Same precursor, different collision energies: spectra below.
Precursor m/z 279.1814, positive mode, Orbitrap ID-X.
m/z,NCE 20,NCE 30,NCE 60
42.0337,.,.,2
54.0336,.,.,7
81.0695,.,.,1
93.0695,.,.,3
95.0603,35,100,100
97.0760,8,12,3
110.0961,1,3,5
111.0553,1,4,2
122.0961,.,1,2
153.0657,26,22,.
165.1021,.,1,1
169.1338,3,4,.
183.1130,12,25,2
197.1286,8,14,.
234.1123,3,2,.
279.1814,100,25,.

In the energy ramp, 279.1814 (C14H23N4O2+) starts as the base peak and 95.0603 (C5H7N2+) ends as it.
Q: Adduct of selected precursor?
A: [M+H]+
Q: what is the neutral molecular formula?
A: C14H22N4O2
Q: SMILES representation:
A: Cn1ccnc1COCC(=O)NC12CCCC1NCC2
